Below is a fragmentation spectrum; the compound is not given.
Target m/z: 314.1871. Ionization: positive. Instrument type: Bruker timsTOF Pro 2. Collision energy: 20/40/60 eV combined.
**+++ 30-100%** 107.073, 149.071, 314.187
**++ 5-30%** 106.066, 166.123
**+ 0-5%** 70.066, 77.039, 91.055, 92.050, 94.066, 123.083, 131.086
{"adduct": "[M+H]+", "formula": "C18H23N3O2", "name": "2-(5-ethylfuran-2-yl)-N-[(6-methylpyridin-3-yl)methyl]pyrrolidine-1-carboxamide", "smiles": "CCc1ccc(C2CCCN2C(=O)NCc2ccc(C)nc2)o1"}
